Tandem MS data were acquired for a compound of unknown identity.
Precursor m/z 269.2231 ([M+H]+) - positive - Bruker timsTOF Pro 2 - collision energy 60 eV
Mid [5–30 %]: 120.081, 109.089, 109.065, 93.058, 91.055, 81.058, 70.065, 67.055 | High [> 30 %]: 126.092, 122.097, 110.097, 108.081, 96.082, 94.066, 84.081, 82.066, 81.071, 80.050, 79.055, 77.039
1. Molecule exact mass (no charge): 268.2151
2. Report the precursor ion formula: C15H29N2O2+
3. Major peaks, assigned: 126.092 C7H12NO+, 122.097 C8H12N+, 108.081 C7H10N+, 96.082 C6H10N+, 81.071 C6H9+, 80.050 C5H6N+, 79.055 C6H7+, 77.039 C6H5+
4. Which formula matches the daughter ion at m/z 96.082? C6H10N+
5. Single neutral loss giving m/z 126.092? C8H17NO
6. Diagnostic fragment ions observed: 84.081 = tetrahydropyridinium (piperidine type)
7. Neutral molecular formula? C15H28N2O2
8. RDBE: 3
9. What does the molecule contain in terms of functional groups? amide; alcohol; tertiary amine; piperidine
10. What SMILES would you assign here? NC(=O)CC1CCCN(CC(O)CC2CCCC2)C1
